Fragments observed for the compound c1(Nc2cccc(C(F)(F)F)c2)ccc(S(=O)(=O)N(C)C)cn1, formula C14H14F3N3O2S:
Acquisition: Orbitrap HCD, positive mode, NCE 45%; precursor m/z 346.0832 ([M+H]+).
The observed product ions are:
199.066;12,219.073;68,237.063;10,238.071;64,239.079;60,
255.074;100,326.077;12,346.083;46
